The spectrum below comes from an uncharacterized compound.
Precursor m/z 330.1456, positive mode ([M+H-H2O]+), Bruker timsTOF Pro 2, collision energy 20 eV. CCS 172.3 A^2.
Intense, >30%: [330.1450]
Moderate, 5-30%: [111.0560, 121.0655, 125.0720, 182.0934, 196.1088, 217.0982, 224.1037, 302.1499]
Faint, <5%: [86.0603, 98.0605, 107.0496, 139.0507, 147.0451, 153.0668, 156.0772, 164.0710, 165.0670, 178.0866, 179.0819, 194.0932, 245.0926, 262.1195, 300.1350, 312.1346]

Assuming [M+H-H2O]+, what neutral mass results? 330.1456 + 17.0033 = 347.1489 Da.
61 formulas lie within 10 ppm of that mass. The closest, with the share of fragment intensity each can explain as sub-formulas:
C10H21N9O3S +0.2 ppm, 100%
C17H21N3O5 +2.2 ppm, 100%
C11H22N7O4P +5.2 ppm, 100%
Tie-break: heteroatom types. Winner C17H21N3O5 (+2.2 ppm, RDBE 9); runner-up C10H21N9O3S needs more element kinds.
My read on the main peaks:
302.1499 C16H20N3O3+, loss of carbon monoxide (CO)
224.1037 C10H14N3O3+, loss of C7H6O
196.1088 C9H14N3O2+, loss of C8H6O2
194.0932 C9H12N3O2+, loss of C8H8O2
182.0934 C8H12N3O2+, loss of C9H8O2
165.0670 C8H9N2O2+, loss of C9H11NO2
125.0720 C6H9N2O+, loss of C11H11NO3
121.0655 C8H9O+, loss of C9H11N3O3
111.0560 C5H7N2O+, loss of C12H13NO3
The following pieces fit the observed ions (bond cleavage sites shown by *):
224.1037 *CC(=O)NC1COCC1Oc1cnn(C)c1
182.0934 *NC1COCC1Oc1cnn(C)c1
165.0670 *C1COCC1Oc1cnn(C)c1
125.0720 *CC(*)Oc1cnn(C)c1
Structure: c1(OC2COCC2NC(=O)COc2ccc(CO)cc2)cnn(C)c1 (C17H21N3O5).
Heads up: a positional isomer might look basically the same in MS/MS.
